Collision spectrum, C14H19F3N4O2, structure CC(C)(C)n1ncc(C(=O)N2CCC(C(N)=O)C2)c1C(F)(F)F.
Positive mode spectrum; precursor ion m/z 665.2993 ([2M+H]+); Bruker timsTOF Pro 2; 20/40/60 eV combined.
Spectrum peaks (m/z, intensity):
98.061 (8); 115.087 (9); 257.084 (10); 333.154 (100)
